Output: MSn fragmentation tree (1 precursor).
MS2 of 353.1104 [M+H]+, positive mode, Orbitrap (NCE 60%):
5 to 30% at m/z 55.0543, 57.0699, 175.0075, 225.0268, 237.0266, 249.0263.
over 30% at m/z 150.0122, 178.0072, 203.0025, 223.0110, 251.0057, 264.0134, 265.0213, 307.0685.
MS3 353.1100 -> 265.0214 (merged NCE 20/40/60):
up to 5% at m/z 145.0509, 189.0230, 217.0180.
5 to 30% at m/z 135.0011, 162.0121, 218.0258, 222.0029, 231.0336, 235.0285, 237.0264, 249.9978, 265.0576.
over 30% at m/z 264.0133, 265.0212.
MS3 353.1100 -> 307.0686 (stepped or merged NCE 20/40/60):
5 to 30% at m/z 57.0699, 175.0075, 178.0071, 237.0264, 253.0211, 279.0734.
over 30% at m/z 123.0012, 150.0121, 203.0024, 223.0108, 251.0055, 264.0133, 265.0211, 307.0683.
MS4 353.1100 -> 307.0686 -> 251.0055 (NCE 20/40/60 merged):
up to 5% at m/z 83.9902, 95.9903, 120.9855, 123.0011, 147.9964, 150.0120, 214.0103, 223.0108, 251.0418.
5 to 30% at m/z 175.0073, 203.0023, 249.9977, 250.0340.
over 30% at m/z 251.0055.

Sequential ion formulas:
C15H21N4O2S2+ -(C5H12O)-> C10H9N4OS2+
C15H21N4O2S2+ -(C2H6O)-> C13H15N4OS2+ -(C4H8)-> C9H7N4OS2+
State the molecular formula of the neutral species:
C15H20N4O2S2
Connectivity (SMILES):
CCCCN1CNc2c(C(=O)OCC)sc3nc(SC)nc1c23
